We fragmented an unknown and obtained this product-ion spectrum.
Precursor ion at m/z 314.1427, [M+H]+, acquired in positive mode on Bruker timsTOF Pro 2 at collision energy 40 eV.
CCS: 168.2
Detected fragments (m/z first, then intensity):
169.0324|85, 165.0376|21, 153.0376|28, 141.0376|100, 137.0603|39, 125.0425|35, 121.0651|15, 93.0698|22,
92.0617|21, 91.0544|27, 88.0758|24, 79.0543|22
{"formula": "C15H23NO4S", "rdbe": "5", "groups": "sulfonamide, benzene ring, morpholine", "smiles": "CCCOc1cc(C)c(C)cc1S(=O)(=O)N1CCOCC1"}
